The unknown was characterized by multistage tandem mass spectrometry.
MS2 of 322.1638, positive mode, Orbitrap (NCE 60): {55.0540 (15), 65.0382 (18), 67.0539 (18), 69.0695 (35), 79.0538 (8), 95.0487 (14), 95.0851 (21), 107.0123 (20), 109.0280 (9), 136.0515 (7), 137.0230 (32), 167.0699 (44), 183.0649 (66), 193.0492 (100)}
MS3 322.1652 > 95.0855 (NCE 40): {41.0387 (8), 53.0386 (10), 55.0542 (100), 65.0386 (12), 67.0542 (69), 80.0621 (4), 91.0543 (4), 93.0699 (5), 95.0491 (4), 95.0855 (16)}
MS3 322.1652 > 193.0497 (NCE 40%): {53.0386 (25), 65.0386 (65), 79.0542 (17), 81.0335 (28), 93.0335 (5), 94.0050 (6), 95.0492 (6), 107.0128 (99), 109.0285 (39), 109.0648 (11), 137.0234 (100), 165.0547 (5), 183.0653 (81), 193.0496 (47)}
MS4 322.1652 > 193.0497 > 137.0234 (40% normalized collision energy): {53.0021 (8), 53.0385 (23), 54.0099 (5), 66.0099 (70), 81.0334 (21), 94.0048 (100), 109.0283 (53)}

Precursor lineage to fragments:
C17H24NO5+ -(C10H13NO5)-> C7H11+
C17H24NO5+ -(C7H15NO)-> C10H9O4+ -(C3H4O)-> C7H5O3+
PRECURSOR_TYPE:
[M+H]+
Anyone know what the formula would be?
C17H23NO5
What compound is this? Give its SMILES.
COc1cc(C(=O)NC2CCOC(C)(C)C2)cc2c1OCCO2
